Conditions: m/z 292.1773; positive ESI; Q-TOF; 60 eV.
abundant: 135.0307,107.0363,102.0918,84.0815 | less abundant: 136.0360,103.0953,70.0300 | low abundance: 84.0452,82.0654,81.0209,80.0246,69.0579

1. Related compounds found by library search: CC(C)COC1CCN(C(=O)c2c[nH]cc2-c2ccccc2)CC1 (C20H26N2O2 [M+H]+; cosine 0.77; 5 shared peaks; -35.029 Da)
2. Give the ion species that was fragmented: [M+H]+
3. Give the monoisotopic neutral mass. 291.1695
4. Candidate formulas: C14H21N5O2 (+1.7 ppm), C13H26ClN3O2 (-4.6 ppm), C9H22ClN9 (+4.7 ppm); 9 CHNOPSFCl formulas within 10 ppm
5. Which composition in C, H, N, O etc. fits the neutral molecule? C14H21N5O2
6. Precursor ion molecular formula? C14H22N5O2+
7. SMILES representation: CC1CN(C(=O)Nc2nn(C(C)(C)C)cc2C#N)CCO1
